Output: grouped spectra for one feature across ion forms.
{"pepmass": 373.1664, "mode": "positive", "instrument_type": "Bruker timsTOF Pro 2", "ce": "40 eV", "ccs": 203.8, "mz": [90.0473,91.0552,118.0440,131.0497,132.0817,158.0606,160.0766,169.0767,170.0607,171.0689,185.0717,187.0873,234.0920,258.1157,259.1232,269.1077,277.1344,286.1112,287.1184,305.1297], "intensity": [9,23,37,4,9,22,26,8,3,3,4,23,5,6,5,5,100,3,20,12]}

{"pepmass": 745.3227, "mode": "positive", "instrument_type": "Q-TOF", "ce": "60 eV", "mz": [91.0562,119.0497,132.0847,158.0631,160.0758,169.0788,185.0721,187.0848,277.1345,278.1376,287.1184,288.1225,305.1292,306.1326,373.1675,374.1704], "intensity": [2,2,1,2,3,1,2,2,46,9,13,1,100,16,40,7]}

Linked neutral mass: 372.1591 from 373.1664 as [M+H]+; 372.1577 from 745.3227 as [2M+H]+
Formula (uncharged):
C22H20N4O2
Fragment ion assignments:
from the [M+H]+ precursor, 277.1344 C18H17N2O+, 187.0873 C11H11N2O+, 160.0766 C10H10NO+, 158.0606 C10H8NO+, 91.0552 C7H7+
Any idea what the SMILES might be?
O=C(c1ccc(Cn2ccnc2)cc1)N1CCC2(C1)C(=O)Nc1ccccc12
What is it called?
1'-{4-[(1H-imidazol-1-yl)methyl]benzoyl}-1,2-dihydrospiro[indole-3,3'-pyrrolidin]-2-one
